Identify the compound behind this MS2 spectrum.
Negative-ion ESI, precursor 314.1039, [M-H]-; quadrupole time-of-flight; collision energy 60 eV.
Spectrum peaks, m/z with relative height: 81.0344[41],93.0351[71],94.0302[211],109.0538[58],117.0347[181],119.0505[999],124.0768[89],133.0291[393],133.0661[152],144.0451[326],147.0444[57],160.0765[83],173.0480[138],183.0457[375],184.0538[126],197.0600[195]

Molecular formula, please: C17H17NO5. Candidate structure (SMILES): c1(C(=O)O)cc(CN(C)C(=O)C2COc3ccccc32)oc1C. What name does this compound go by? 5-{[1-(2,3-dihydro-1-benzofuran-3-yl)-N-methylformamido]methyl}-2-methylfuran-3-carboxylic acid.
